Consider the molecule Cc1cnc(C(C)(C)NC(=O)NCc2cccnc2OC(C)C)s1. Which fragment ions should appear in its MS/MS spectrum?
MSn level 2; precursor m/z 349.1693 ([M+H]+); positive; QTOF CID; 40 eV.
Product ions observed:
73.0107 (5)
100.0221 (2)
108.0450 (15)
140.0537 (100)
142.0496 (5)
